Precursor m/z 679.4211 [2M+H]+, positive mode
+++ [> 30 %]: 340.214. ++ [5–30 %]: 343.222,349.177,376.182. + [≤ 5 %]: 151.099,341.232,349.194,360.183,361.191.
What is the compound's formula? C19H25N5O
Fragment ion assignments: 340.214 C19H26N5O+, 151.099 C7H11N4+
Propose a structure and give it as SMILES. Cc1nnc2n1CC(C(=O)NCC1(C)Cc3ccccc3C1)N(C)C2
MS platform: Bruker timsTOF Pro 2
Which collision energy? 20/40/60 eV combined
Collision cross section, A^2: 261.2
